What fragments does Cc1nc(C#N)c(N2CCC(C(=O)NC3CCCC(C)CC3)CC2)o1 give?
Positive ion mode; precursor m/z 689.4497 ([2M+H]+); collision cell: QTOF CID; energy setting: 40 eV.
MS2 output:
{190.0979, 41} C10H12N3O+
{218.0929, 255} C11H12N3O2+
{235.1191, 191} C11H15N4O2+
{345.2299, 999} C19H29N4O2+
